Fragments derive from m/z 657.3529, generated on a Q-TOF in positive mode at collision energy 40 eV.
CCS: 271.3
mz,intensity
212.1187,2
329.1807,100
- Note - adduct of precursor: [2M+H]+
- Assigned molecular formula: C18H24N4S
- Which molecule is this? 3-benzyl-N-(thian-4-yl)-5H,6H,7H,8H-[1,2,4]triazolo[4,3-a]pyridin-6-amine
- Enter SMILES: c1ccc(Cc2nnc3n2CC(NC2CCSCC2)CC3)cc1
